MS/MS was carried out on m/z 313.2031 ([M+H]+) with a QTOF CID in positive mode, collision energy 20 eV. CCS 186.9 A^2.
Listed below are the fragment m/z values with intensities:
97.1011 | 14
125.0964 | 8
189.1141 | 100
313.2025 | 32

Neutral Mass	312.1950
Formula	C18H24N4O
Rdbe	9
Smiles	N#Cc1ccc(N2CCN(C(=O)CC3CCCCC3)CC2)cn1
